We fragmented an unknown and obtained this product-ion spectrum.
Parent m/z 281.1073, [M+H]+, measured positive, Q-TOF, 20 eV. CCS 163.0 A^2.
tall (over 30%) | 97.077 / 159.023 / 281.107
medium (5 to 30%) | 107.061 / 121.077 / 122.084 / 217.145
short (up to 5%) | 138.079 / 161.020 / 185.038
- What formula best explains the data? C12H16N4O2S
- Elucidated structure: n1c(S(=O)(=O)N(CC)c2cccnc2)cn(C)c1C
